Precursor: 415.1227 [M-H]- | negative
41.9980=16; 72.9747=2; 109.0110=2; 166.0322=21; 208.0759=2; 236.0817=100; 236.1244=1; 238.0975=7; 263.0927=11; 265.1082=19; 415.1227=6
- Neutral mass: 416.1307
- Possible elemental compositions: C13H24F4O10 (-1.4 ppm), C23H20N4O2S (-1.7 ppm), C17H19F3N4O5 (-1.9 ppm), C16H20N10S2 (-3.4 ppm), C11H25Cl2F3N6O3 (-4.2 ppm); 103 CHNOPSFCl formulas within 5 ppm
- Identify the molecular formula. C23H20N4O2S
- Can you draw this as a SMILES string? O=C(CSc1ccccc1)N1CCc2nc3cc(-c4ccccc4)[nH]n3c(=O)c2C1
- Which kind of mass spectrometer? Orbitrap ID-X
- Energy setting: NCE 45
